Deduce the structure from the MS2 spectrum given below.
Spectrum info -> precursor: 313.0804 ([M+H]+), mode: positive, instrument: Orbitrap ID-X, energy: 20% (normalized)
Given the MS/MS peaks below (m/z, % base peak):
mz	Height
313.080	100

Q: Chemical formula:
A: C17H13FN2OS
Q: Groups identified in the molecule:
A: amide, benzene ring, pyridine, thiophene, aryl fluoride
Q: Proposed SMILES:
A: c1(-c2ccsc2)ccc(C(=O)NCc2ccc(F)cc2)cn1
Q: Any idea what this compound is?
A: N-[(4-FLUOROPHENYL)METHYL]-6-(THIOPHEN-3-YL)PYRIDINE-3-CARBOXAMIDE
